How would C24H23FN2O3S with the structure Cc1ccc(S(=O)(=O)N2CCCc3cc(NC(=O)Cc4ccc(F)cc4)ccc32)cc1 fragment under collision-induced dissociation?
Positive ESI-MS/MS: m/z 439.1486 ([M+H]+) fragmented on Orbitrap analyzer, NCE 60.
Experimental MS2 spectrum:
LOW ABUNDANCE (up to 5%): m/z 120.080; 145.076; 283.124
LESS ABUNDANT (5 to 30%): m/z 109.044; 130.065; 132.068; 148.099
ABUNDANT (over 30%): m/z 147.091
